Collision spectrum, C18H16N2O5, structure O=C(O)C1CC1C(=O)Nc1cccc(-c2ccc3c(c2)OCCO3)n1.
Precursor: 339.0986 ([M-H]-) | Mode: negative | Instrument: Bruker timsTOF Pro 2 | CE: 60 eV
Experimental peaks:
m/z (Th) | Rel. Int. [%]
143.0608 | 25
144.0452 | 27
171.0564 | 100
172.0400 | 21
197.0357 | 16
198.0441 | 55
199.0512 | 36
239.0822 | 47
Collision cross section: 198.0
